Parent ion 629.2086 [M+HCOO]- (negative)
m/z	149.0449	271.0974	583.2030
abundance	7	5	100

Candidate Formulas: C27H36O14 (-0.2 ppm), C17H42ClN8O6PS2 (+1.6 ppm), C21H32ClF3N8O6 (+3.2 ppm); 337 CHNOPSFCl formulas within 5 ppm
Formula: C27H36O14
Precursor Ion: C28H37O16-
Fragments: 583.2030 C27H35O14-, 271.0974 C16H15O4-, 149.0449 C5H9O5-
Neutral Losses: CH2O2 (formic acid from the adduct) to 583.2030
Class: Organoheterocyclic compounds / Benzopyrans
Smiles: COc1c2c(cc3oc(C)cc(=O)c13)OC(C(C)(C)OC1OC(COC3OCC(O)(CO)C3O)C(O)C(O)C1O)C2
Instrument: Orbitrap ID-X
Collision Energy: 15% (normalized)
